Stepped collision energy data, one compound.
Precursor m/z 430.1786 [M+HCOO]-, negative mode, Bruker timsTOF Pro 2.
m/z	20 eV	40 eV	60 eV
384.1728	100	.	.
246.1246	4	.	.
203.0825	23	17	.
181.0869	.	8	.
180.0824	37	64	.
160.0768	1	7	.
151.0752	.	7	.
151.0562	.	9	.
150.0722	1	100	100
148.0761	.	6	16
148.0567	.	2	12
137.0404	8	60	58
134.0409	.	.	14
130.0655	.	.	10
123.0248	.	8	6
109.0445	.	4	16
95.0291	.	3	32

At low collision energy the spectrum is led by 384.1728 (C21H23FN3O3-); at high energy, 150.0722 (C9H9FN-) takes over.
FRAGMENTS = 384.1728 C21H23FN3O3-; 203.0825 C11H11N2O2-; 150.0722 C9H9FN-; 148.0761 C9H10NO-; 148.0567 C9H7FN-; 137.0404 C8H6FO-; 134.0409 C8H5FN-; 109.0445 C7H6F-
FORMULA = C21H24FN3O3
SMILES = O=C(NCc1ccnc(OCC2CC2)c1)N1CCOC(c2cccc(F)c2)C1
